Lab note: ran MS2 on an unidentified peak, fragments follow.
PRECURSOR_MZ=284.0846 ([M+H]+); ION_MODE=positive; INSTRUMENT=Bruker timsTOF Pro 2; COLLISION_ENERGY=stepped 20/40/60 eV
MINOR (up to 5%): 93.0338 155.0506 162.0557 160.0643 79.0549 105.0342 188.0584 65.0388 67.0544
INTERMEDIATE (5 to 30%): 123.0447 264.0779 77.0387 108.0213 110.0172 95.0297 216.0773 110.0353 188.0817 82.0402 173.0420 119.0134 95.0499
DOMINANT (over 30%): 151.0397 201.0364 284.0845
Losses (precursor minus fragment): FH (hydrogen fluoride) to 264.0779. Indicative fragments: 77.0387 = phenyl. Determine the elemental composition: C12H11F2N3O3. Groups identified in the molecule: amide; methoxy; benzene ring; pyrazole. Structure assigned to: 4-(difluoromethoxy)-3-methoxy-N-(1H-pyrazol-4-yl)benzamide. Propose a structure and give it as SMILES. COc1cc(C(=O)Nc2cn[nH]c2)ccc1OC(F)F.
